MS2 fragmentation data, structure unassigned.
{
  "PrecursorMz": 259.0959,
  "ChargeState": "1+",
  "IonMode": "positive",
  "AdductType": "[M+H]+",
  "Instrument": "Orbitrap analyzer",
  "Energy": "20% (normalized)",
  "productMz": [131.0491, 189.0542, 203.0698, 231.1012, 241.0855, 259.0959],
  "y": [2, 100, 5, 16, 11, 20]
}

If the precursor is [M+H]+, then M = 259.0959 - 1.0073 = 258.0886 Da.
Of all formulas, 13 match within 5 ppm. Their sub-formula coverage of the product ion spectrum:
C13H16F2OS -1.4 ppm, 100%
C9H15N4O3P +1.7 ppm, 80%
C15H14O4 -2.3 ppm, 100%
C6H16FN4O4P -2.7 ppm, 100%
C7H16ClFN4O3 -3.4 ppm, 100%
Candidate C15H14O4 preferred (-2.3 ppm, RDBE 9); candidates such as C13H16F2OS achieve the same coverage only with more heteroatom kinds.
Subformula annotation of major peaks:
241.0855 C15H13O3+, loss of water (H2O)
231.1012 C14H15O3+, loss of carbon monoxide (CO)
203.0698 C12H11O3+, loss of C3H4O
189.0542 C11H9O3+, loss of C4H6O
Structure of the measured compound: Murrayone, C15H14O4, C=C(C)C(=O)Cc1c(OC)ccc2ccc(=O)oc12.
Biosynthetic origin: Shikimates and Phenylpropanoids; Coumarins; Simple coumarins
